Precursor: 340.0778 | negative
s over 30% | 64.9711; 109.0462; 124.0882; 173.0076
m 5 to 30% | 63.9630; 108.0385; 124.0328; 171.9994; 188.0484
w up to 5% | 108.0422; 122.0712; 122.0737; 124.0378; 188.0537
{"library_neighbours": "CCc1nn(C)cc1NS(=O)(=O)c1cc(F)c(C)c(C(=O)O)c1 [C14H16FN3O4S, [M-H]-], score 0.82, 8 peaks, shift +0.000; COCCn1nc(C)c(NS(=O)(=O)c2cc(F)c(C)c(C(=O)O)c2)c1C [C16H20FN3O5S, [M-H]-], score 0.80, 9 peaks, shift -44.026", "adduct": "[M-H]-", "candidate_formulas": "C14H16FN3O4S (+1.5 ppm), C9H20ClN7OS2 (-2.5 ppm), C22H15NOS (-6.9 ppm), C14H17ClFN5S (-7.8 ppm), C11H16N7O2PS (+7.9 ppm); 86 CHNOPSFCl formulas within 10 ppm", "formula": "C14H16FN3O4S", "smiles": "n1(C)cc(N(CC)S(=O)(=O)c2cc(F)c(C)c(C(=O)O)c2)cn1", "instrument": "Bruker timsTOF Pro 2", "collision_energy": "40 eV", "ccs": "170.8"}
